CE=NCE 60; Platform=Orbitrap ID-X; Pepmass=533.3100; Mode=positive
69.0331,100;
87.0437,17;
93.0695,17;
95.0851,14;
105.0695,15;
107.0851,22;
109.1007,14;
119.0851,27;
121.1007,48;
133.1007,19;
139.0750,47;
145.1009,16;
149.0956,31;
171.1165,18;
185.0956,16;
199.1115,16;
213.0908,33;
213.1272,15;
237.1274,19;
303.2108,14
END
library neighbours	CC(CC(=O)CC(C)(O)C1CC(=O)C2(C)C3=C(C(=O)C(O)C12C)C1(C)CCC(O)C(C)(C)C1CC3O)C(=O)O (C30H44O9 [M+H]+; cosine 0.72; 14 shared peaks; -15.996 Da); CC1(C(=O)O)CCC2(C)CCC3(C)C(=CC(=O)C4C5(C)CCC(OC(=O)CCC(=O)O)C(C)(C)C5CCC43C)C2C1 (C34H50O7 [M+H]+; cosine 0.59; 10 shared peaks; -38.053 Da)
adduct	[M+H]+
neutral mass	532.3036
formula	C30H44O8
fragments	213.0908 C14H13O2+, 149.0956 C10H13O+, 139.0750 C8H11O2+, 121.1007 C9H13+, 69.0331 C4H5O+
np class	Terpenoids / Triterpenoids / Lanostane, Tirucallane and Euphane triterpenoids
name	Ganoderic Acid G
smiles	CC(CC(=O)CC(C)C1CC(=O)C2(C)C3=C(C(=O)C(O)C12C)C1(C)CCC(O)C(C)(C)C1CC3O)C(=O)O
reported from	Ganoderma lucidum
